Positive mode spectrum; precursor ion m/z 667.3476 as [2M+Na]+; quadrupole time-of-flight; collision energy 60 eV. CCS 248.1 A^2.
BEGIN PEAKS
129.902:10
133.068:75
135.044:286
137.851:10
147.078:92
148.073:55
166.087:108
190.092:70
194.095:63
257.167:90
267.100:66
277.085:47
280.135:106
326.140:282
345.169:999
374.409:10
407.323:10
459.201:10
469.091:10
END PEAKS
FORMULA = C19H22N4O
FRAGMENTS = 345.169 C19H22N4NaO+
SMILES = Cn1ncc(CNC(=O)NC(C)c2ccc3ccccc3c2)c1C
